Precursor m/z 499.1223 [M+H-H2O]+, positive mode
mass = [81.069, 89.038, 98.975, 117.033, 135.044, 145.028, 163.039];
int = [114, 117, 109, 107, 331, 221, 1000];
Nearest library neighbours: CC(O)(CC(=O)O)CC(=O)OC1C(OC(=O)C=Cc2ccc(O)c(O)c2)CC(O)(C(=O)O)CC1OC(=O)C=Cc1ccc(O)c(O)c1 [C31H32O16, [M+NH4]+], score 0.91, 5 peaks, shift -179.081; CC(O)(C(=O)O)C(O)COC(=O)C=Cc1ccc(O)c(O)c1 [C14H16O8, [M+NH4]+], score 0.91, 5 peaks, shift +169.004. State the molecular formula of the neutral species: C25H24O12. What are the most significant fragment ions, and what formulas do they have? 163.039 C9H7O3+, 145.028 C9H5O2+, 135.044 C8H7O2+, 117.033 C8H5O+, 89.038 C7H5+. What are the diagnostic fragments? 163.039 = caffeoyl acylium. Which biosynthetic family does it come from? Shikimates and Phenylpropanoids > Phenylpropanoids (C6-C3) > Cinnamic acids and derivatives. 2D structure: c1(O)cc(C=CC(=O)OC2C(O)CC(OC(=O)C=Cc3ccc(O)c(O)c3)(C(=O)O)CC2O)ccc1O. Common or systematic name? 1,4-Dicaffeoylquinic acid. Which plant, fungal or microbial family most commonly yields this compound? Asteraceae. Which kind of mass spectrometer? Orbitrap ID-X. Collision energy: 60% (normalized).
